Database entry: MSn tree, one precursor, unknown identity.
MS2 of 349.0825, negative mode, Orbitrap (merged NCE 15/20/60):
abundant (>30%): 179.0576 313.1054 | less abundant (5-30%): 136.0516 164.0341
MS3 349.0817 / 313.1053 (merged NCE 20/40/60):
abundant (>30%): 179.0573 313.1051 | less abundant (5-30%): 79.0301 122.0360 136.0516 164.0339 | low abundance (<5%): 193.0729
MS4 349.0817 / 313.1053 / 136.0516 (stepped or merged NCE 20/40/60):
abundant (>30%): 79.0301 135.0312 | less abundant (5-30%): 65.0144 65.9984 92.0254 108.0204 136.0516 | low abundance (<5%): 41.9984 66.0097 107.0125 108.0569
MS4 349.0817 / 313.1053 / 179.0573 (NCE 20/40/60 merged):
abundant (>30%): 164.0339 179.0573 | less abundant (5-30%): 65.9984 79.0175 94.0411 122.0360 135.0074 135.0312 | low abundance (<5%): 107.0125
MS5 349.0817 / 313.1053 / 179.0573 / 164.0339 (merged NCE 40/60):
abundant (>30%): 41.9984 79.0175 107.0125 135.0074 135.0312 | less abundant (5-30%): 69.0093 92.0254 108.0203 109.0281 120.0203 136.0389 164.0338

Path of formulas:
C14H14ClN6O3-, minus ClH gives C14H13N6O3-, minus C7H6N2O gives C7H7N4O2-, minus CH3 gives C6H4N4O2-
What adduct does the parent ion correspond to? [M+Cl]-
Which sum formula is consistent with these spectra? C14H14N6O3
Structure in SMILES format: Cn1c(=O)c2c(ncn2CC(=O)Nc2ccncc2)n(C)c1=O
